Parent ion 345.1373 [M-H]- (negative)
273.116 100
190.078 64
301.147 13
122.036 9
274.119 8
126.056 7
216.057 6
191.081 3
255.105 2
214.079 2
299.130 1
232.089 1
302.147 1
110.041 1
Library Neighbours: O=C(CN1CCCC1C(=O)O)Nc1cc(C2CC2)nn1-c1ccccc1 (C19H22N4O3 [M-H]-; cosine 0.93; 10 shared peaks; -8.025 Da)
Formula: C17H19FN4O3
Rdbe: 10
Groups: carboxylic acid; amide; tertiary amine; benzene ring; pyrrolidine; pyrazole; aryl fluoride
Smiles: Cc1cc(NC(=O)CN2CCCC2C(=O)O)n(-c2ccc(F)cc2)n1
Name: 1-({[1-(4-fluorophenyl)-3-methyl-1H-pyrazol-5-yl]carbamoyl}methyl)pyrrolidine-2-carboxylic acid
Instrument: Bruker timsTOF Pro 2
Collision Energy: 40 eV
Ccs: 182.6
